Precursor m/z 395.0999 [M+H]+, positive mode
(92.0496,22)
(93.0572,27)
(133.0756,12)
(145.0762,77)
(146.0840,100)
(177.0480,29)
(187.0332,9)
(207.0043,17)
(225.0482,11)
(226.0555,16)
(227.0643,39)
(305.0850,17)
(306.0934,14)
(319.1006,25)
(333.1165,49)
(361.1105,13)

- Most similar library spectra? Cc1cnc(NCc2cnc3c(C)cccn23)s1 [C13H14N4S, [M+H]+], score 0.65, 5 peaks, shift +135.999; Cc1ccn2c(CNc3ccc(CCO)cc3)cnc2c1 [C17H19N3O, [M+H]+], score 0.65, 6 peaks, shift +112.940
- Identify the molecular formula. C20H18N4OS2
- Groups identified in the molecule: thioether; pyridine; thiophene; pyrimidine
- Putative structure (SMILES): Cc1ccc2nc(CSc3ncnc4sc5c(c34)CCCC5)cc(=O)n2c1
- Instrument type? Bruker timsTOF Pro 2
- Which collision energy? 60 eV
- CCS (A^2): 193.4
